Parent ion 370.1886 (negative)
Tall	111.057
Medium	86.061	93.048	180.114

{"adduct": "[M-H]-", "formula": "C19H25N5O3", "precursor_ion": "C19H24N5O3-", "fragments": "111.057 C5H7N2O-, 93.048 C5H5N2-, 86.061 C4H8NO-", "smiles": "CC(C)c1nc(C2CCCN2C(=O)NCCNC(=O)c2ccccc2)no1", "instrument": "Bruker timsTOF Pro 2", "collision_energy": "60 eV", "ccs": "190.7"}
